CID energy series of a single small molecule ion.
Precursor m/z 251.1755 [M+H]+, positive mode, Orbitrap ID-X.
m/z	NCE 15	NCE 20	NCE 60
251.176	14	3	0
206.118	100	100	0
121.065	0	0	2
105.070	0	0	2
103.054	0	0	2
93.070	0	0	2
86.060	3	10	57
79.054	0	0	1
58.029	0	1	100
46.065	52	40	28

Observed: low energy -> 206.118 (C12H16NO2+) base peak; high energy -> 58.029 (C2H4NO+) base peak.
Which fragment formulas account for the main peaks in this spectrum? 206.118 C12H16NO2+; 86.060 C4H8NO+; 58.029 C2H4NO+; 46.065 C2H8N+. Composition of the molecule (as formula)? C14H22N2O2. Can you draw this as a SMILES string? CCN(C)C(=O)Oc1cccc(C(C)N(C)C)c1. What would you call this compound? rivastigmine.
